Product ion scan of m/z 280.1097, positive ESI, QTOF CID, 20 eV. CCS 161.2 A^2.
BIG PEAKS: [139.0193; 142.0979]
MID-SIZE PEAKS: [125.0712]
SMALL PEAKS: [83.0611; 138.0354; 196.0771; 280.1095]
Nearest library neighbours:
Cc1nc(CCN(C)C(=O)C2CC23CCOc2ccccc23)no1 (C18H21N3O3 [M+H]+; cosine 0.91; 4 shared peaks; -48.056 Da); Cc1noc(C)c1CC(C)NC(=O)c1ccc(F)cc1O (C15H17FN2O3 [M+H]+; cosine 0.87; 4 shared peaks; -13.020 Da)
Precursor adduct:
[M+H]+
Formula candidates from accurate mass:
C8H17F4N3OS (-1.5 ppm), C13H14FN3O3 (+1.8 ppm), C12H19ClFNO3 (-4.8 ppm), C13H14F5N (-7.9 ppm), C8H17N5O4S (+8.2 ppm); 25 CHNOPSFCl formulas within 10 ppm
What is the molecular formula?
C13H14FN3O3
Structure, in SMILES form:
CCC(NC(=O)c1c(O)cccc1F)c1noc(C)n1
